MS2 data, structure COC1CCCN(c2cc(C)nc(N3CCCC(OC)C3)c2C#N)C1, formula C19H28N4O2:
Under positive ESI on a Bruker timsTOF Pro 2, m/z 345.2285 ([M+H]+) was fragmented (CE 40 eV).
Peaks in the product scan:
253.1455(100); 281.1767(91); 313.2031(77); 285.1719(39); 225.1144(26); 227.1300(18); 259.1560(15); 345.2290(14)
